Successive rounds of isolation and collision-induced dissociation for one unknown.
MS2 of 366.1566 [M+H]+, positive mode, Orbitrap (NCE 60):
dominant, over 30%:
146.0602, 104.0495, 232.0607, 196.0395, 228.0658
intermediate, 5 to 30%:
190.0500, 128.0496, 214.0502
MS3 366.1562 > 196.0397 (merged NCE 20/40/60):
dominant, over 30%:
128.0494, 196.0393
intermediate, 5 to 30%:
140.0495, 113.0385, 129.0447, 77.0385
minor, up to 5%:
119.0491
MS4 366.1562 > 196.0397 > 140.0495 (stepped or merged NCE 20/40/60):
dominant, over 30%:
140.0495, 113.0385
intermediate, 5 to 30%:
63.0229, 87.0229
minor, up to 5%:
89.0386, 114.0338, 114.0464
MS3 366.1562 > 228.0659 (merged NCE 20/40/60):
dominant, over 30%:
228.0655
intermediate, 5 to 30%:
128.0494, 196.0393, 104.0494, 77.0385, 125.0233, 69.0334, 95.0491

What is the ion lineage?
C19H20N5O3+ -(C7H14N4O)-> C12H6NO2+ -(C2O2)-> C10H6N+
C19H20N5O3+ -(C6H10N4)-> C13H10NO3+
FORMULA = C19H19N5O3
SMILES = c1(C(=O)N2CCC(n3nccn3)C2)cn(-c2ccccc2)c(=O)cc1OC
